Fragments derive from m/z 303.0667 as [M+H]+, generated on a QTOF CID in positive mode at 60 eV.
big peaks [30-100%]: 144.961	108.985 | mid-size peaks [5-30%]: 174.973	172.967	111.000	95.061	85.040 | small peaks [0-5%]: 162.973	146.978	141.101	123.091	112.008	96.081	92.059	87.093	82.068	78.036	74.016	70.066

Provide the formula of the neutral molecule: C13H16Cl2N2O2. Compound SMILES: NC1CCN(C(=O)CCOc2cc(Cl)cc(Cl)c2)C1. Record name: 1-(3-aminopyrrolidin-1-yl)-3-(3,5-dichlorophenoxy)propan-1-one.
